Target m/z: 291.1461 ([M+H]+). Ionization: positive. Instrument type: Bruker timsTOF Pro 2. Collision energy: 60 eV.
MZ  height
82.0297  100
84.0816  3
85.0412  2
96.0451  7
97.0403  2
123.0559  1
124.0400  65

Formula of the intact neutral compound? C14H18N4O3
Elucidated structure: C1CC(NC(=O)c2nc(C)oc2C)C(Oc2cn[nH]c2)C1
